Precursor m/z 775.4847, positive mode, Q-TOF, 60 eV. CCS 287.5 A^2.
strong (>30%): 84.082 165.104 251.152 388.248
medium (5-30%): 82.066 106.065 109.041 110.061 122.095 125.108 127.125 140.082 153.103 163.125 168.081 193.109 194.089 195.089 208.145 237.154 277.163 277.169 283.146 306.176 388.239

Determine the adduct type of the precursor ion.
[2M+H]+
Monoisotopic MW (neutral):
387.2383
Based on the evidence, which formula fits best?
C19H29N7O2
Best-matching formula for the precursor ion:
C38H59N14O4+
IHD?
9
Candidate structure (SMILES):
O=C(NC(C)c1nc(C2CCCCC2)no1)c1nnn(C2CCNCC2)c1C
